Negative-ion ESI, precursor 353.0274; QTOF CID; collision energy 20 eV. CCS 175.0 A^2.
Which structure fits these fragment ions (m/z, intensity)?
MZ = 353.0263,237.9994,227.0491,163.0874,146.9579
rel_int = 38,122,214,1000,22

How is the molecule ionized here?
[M-H]-
Formula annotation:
C14H14N2O5S2
For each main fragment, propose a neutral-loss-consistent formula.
237.9994 C10H8NO2S2-, 227.0491 C9H11N2O3S-, 163.0874 C9H11N2O-
Groups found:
carboxylic acid; amide; aniline nitrogen; sulfonamide; benzene ring; thiophene
Which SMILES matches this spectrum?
NC(=O)CCN(c1ccccc1)S(=O)(=O)c1cc(C(=O)O)cs1
